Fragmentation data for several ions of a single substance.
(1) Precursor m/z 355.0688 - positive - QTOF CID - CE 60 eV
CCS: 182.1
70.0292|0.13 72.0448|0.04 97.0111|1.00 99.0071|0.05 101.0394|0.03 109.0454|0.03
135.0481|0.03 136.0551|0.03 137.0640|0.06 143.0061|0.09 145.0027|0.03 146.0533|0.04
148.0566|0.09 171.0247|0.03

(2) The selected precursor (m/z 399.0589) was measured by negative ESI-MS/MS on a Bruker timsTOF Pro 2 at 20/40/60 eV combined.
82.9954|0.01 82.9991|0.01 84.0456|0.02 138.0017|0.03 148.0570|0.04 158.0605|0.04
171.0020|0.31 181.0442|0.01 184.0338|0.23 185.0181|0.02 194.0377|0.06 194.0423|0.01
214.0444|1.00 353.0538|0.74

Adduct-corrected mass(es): 354.0615 from 355.0688 as [M+H]+, 354.0607 from 399.0589 as [M+HCOO]-.
What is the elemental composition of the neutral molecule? C16H16ClFN2O2S. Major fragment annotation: from the [M+H]+ precursor, 148.0566 C9H7FN+, 146.0533 C10H7F+, 143.0061 C7H5ClF+, 97.0111 C5H5S+, 70.0292 C3H4NO+. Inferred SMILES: O=C(NCc1cccs1)N1CCOC(c2ccc(F)c(Cl)c2)C1.
